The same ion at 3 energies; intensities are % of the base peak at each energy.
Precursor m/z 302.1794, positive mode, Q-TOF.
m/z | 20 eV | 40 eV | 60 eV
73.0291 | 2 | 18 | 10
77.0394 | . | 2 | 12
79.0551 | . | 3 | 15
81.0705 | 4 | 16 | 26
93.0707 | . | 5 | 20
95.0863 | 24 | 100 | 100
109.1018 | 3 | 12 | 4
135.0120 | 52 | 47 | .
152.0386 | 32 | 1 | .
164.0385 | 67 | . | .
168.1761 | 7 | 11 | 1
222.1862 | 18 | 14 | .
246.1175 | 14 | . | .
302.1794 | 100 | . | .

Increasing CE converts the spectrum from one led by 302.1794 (C15H28NO3S+) to one led by 95.0863 (C7H11+).
1. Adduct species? [M+H]+
2. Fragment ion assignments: 246.1175 C11H20NO3S+, 222.1862 C14H24NO+, 168.1761 C11H22N+, 164.0385 C5H10NO3S+, 152.0386 C4H10NO3S+, 135.0120 C4H7O3S+, 109.1018 C8H13+, 95.0863 C7H11+
3. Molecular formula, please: C15H27NO3S
4. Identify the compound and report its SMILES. CC(C)C1N(C(=O)CCS(C)(=O)=O)CC12CCCCC2
